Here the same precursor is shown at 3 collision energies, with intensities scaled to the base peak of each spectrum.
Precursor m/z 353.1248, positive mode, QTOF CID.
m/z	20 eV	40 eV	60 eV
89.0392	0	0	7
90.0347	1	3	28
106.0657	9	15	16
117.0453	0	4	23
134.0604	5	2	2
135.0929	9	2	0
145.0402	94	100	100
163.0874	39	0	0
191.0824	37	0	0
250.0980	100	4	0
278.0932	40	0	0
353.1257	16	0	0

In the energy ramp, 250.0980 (C15H12N3O+) starts as the base peak and 145.0402 (C8H5N2O+) ends as it.
Ion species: [M+H]+. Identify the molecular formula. C18H16N4O4. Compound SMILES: n1[nH]c2ccccc2c1C(=O)Nc1ccc(CC(=O)NCC(=O)O)cc1. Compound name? 2-{2-[4-(1H-indazole-3-amido)phenyl]acetamido}acetic acid.
